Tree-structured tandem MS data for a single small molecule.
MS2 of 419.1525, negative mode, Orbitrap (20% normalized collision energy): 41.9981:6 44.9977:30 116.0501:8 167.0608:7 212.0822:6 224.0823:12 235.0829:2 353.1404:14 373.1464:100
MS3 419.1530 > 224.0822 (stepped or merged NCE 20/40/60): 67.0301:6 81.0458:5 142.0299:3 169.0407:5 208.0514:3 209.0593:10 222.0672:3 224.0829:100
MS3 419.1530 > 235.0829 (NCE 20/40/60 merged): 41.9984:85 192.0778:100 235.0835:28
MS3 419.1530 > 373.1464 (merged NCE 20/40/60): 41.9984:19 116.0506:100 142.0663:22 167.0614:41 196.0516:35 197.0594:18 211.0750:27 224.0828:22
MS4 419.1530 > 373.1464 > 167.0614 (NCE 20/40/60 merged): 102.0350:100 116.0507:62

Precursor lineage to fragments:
C23H20FN4O3- -(C10H10FNO2)-> C13H10N3O-
C23H20FN4O3- -(CH2O2)-> C22H18FN4O- -(C11H11FN2O)-> C11H7N2-
Ionized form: [M+HCOO]-
Suggest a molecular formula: C22H19FN4O
Connectivity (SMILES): c1cc(C2CC2C(=O)NC(c2ccccc2F)c2nccn2C)ccc1C#N
